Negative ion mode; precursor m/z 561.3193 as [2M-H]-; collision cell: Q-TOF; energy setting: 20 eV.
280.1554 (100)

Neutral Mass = 281.1627
Formula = C15H23NO4
